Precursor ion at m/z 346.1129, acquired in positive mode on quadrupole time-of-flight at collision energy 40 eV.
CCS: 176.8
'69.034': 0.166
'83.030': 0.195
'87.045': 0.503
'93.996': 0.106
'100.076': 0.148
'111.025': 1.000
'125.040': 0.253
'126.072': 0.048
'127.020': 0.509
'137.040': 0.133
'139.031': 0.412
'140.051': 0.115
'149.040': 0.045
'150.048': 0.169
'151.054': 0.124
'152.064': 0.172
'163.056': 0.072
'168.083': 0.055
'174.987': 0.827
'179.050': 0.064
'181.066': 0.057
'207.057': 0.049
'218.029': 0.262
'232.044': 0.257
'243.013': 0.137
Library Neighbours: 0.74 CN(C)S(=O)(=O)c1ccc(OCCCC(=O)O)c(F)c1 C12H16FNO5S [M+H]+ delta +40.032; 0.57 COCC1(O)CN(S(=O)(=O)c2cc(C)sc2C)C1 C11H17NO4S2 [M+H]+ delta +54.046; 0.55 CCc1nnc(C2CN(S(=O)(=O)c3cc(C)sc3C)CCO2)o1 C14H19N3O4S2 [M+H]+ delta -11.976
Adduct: [M+H]+
Candidate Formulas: C10H15F4N5O4 (-1.1 ppm), C15H20FNO5S (+2.9 ppm), C18H17ClFN3O (+3.5 ppm), C13H22F3NO2S2 (+3.5 ppm), C16H11N9O (-8.8 ppm); 73 CHNOPSFCl formulas within 10 ppm
Formula: C15H20FNO5S
Precursor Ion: C15H21FNO5S+
Smiles: CN(C1CCC1)S(=O)(=O)c1ccc(OCCCC(=O)O)c(F)c1
Name: 4-{4-[cyclobutyl(methyl)sulfamoyl]-2-fluorophenoxy}butanoic acid
